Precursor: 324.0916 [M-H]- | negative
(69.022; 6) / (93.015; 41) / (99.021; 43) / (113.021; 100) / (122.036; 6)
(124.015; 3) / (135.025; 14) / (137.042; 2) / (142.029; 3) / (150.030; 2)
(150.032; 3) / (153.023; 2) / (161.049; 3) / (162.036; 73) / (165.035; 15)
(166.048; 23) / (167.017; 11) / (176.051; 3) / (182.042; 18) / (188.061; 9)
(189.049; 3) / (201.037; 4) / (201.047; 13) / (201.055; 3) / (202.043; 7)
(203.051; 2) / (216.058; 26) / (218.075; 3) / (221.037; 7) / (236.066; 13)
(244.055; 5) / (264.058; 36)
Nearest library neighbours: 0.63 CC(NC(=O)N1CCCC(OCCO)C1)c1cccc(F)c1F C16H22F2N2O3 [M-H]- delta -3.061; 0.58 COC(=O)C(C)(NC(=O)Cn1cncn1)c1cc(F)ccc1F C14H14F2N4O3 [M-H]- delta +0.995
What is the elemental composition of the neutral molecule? C13H13F2N5O3
Structure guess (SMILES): COC(=O)C(C)(NC(=O)Cn1cnnn1)c1cc(F)ccc1F
Exam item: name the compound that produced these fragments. methyl 2-(2,5-difluorophenyl)-2-[2-(1H-1,2,3,4-tetrazol-1-yl)acetamido]propanoate
Instrument: Bruker timsTOF Pro 2
Energy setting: 40 eV
CCS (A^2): 168.9
